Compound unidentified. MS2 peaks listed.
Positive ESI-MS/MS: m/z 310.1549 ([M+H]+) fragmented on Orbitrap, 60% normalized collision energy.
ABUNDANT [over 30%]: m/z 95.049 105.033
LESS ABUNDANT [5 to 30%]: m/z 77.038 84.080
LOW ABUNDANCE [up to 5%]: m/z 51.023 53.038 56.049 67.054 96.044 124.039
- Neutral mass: 309.1477
- Give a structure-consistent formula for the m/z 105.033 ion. C7H5O+
- Neutral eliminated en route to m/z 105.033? C11H15N3O
- Suggest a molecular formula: C18H19N3O2
- RDBE: 11
- Structure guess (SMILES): O=C(NC1CCCN(C(=O)c2ccccc2)C1)c1ccccn1
